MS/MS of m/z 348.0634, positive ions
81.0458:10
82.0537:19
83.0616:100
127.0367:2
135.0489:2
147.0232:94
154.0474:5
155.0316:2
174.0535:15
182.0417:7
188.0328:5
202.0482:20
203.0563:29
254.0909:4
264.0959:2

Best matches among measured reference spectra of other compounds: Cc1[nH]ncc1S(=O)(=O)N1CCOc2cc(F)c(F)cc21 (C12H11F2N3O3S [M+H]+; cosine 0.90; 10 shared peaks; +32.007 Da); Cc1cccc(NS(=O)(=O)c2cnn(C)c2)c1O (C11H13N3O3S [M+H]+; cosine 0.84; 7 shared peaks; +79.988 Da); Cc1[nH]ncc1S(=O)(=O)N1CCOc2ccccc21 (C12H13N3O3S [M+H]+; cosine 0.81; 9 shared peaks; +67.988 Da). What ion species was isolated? [M+H]+. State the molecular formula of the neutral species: C13H12F3N3O3S. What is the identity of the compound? 4-[(1-methyl-1H-imidazol-4-yl)sulfonyl]-8-(trifluoromethyl)-3,4-dihydro-2H-1,4-benzoxazine. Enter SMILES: O1CCN(S(=O)(=O)c2cn(C)cn2)c2cccc(C(F)(F)F)c21. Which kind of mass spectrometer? Bruker timsTOF Pro 2. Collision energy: 40 eV. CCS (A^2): 167.3.
